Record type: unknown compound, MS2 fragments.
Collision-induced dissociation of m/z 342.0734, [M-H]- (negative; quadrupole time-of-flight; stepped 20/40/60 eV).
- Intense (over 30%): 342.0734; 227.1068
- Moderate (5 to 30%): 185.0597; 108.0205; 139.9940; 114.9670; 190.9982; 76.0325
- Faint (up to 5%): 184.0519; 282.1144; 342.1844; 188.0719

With [M-H]- as the ion type, we get M = 342.0734 + 1.0073 = 343.0807.
Formula: C14H15F2N3O3S, +1.3 ppm, RDBE 8 (one of 92 candidates at 10 ppm).
My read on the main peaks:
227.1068 C13H13N3O-, loss of CHF2O2S
190.9982 C7H5F2O2S-, loss of C7H9N3O
184.0519 C10H6N3O-, loss of C4H8F2O2S
114.9670 CHF2O2S-, loss of C13H13N3O
108.0205 C4H2N3O-, loss of C10H12F2O2S
Fragment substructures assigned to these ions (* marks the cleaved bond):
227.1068 *c1ccc(C(=O)Nc2ccnn2C(C)C)cc1
190.9982 *c1ccc(S(=O)(=O)C(F)F)cc1
184.0519 *c1ccc(C(=O)Nc2ccnn2*)cc1
114.9670 *S(=O)(=O)C(F)F
Annotation: CC(C)n1nccc1NC(=O)c1ccc(S(=O)(=O)C(F)F)cc1, C14H15F2N3O3S
